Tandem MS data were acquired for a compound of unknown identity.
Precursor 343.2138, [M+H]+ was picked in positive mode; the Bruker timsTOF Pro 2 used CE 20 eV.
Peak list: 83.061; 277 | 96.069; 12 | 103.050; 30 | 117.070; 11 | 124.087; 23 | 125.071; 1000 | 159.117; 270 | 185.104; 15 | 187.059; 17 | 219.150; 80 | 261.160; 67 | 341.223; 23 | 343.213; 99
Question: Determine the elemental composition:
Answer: C19H26N4O2
Question: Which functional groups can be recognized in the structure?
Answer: alcohol, urea, benzene ring, pyrazole
Question: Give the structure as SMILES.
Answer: Cn1cc(C(CO)NC(=O)NC2CCC(C)(C)c3ccccc32)cn1
